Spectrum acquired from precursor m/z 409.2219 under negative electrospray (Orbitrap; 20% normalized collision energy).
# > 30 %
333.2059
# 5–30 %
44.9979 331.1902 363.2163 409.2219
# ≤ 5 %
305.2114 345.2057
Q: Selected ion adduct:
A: [M+HCOO]-
Q: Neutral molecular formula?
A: C21H32O5
Q: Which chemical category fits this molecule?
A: Hydroxysteroids
Q: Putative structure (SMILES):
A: CC12CCC(O)CC1CCC1C2C(=O)CC2(C)C1CCC2(O)C(=O)CO
Q: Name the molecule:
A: Tetrahydrocortisone
